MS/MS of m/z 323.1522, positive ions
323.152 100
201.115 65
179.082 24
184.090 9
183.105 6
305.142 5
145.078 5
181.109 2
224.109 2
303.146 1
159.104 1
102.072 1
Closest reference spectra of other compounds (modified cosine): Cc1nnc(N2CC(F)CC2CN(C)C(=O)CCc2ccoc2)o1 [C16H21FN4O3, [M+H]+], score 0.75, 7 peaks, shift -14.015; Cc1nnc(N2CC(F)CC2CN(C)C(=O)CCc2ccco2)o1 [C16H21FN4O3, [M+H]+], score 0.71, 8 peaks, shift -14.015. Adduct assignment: [M+H]+. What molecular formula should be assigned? C15H19FN4O3. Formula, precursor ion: C15H20FN4O3+. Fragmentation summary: 305.142 C15H18FN4O2+; 201.115 C8H14FN4O+; 184.090 C8H11FN3O+; 183.105 C8H12FN4+; 179.082 C9H11N2O2+; 145.078 C6H10FN2O+. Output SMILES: Cc1nnc(N2CC(F)CC2CNC(=O)CCc2ccoc2)o1. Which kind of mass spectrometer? Bruker timsTOF Pro 2. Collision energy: 20 eV. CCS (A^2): 171.1.
